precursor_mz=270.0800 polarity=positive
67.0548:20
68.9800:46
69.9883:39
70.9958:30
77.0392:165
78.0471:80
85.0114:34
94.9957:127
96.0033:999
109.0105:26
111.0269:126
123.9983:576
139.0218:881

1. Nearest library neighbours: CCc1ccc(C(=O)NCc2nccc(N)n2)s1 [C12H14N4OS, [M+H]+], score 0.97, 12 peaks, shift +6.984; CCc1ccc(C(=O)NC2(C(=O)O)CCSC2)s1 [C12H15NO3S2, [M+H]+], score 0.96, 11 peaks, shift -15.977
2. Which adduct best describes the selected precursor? [M+H]+
3. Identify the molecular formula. C12H15NO4S
4. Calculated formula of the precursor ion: C12H16NO4S+
5. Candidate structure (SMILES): CCc1ccc(C(=O)N2CCOC(C(=O)O)C2)s1
6. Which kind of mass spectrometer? Bruker timsTOF Pro 2
7. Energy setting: 60 eV
